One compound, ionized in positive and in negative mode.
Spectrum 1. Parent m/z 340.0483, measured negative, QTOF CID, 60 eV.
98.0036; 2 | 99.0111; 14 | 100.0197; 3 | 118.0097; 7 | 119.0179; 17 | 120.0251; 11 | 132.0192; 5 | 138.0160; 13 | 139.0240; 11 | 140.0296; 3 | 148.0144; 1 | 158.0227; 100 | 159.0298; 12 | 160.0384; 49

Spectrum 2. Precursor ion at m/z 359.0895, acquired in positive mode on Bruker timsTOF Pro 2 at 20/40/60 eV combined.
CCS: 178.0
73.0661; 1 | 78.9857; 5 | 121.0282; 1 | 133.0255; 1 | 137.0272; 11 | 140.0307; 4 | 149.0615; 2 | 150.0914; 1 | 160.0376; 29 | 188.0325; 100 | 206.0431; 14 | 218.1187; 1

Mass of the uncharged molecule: 341.0556 from 340.0483 as [M-H]-; 341.0557 from 359.0895 as [M+NH4]+.
What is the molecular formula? C12H14F3NO5S
Major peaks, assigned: from the [M+NH4]+ precursor, 188.0325 C8H5F3NO+, 160.0376 C7H5F3N+, 140.0307 C7H4F2N+, 137.0272 C4H9O3S+, 78.9857 CH3O2S+
Proposed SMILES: FC(F)(F)c1cc(NS(=O)(=O)CC(C)OC)cc(C(=O)O)c1
